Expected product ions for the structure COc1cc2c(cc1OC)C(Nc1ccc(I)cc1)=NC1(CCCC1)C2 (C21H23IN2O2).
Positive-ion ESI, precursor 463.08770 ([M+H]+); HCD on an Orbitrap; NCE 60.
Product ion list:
93.05685:10[C6H7N+] 176.07037:100[C10H10NO2+] 183.08005:9[C13H11O+] 189.09085:10[C12H13O2+] 196.08809:42[C14H12O+] 212.08325:11[C14H12O2+] 216.10188:15[C13H14NO2+] 217.12219:11[C14H17O2+] 218.95392:10[C6H6IN+] 219.96118:16[C6H7IN+] 227.10704:9[C15H15O2+] 228.10277:9[C14H14NO2+] 244.13316:22[C15H18NO2+] 244.95689:25[C7H6IN2+] 335.17548:11[C21H23N2O2+] 349.99149:10[C14H11IN2O+] 378.99466:32[C15H12IN2O2+] 394.01797:16[C16H15IN2O2+] 447.05643:16[C20H20IN2O2+] 463.08884:11[C21H24IN2O2+]
